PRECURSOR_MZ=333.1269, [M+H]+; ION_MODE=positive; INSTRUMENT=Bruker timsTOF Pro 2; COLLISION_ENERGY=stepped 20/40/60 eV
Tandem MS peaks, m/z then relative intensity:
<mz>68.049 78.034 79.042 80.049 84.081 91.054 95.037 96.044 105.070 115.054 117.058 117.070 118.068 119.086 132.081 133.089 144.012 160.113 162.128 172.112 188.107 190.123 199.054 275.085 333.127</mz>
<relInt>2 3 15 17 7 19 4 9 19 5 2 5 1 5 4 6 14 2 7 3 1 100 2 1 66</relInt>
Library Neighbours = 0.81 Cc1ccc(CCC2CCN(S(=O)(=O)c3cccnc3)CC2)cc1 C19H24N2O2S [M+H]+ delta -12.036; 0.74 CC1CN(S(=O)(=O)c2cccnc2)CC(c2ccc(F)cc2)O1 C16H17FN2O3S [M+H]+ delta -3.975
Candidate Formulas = C17H20N2O3S (+0.5 ppm), C17H17F5O (-1.0 ppm), C8H25N6O2PS2 (-6.6 ppm); 72 CHNOPSFCl formulas within 10 ppm
Formula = C17H20N2O3S
Precursor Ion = C17H21N2O3S+
Fragments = 190.123 C12H16NO+, 105.070 C8H9+, 91.054 C7H7+
Diagnostic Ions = 91.054 = benzyl/tropylium
Smiles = c1ncccc1S(=O)(=O)N1C(C)COC(c2ccccc2)C1C
